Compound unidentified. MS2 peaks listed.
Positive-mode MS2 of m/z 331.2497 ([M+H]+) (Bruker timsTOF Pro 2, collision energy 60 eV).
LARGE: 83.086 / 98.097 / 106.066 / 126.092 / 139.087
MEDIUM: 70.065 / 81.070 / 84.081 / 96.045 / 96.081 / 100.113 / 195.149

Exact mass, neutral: 330.2420. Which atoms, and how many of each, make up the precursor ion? C19H31N4O+. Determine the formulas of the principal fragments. 139.087 C7H11N2O+, 126.092 C7H12NO+, 98.097 C6H12N+. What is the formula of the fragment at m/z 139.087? C7H11N2O+. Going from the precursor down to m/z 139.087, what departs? C12H20N2. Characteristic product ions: 84.081 = tetrahydropyridinium (piperidine type). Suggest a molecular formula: C19H30N4O. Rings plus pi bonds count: 7. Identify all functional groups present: tertiary amine, urea, pyridine, piperidine. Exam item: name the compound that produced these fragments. 2-methyl-N-{1-[2-(pyridin-4-yl)ethyl]piperidin-4-yl}piperidine-1-carboxamide. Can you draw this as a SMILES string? CC1CCCCN1C(=O)NC1CCN(CCc2ccncc2)CC1.
